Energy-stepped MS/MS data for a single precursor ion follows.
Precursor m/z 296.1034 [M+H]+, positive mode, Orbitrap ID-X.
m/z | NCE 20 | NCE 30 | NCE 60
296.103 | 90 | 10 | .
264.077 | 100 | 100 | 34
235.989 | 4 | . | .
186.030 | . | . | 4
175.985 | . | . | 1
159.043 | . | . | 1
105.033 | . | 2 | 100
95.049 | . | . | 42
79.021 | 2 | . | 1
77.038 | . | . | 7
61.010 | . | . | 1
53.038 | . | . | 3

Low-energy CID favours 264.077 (C15H10N3O2+), whereas high-energy CID favours 105.033 (C7H5O+).
Based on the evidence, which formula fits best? C16H13N3O3
So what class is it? Benzenoids > Benzene and substituted derivatives > Benzophenones
Elucidated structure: COC(=O)Nc1nc2ccc(C(=O)c3ccccc3)cc2[nH]1
Chemical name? mebendazole
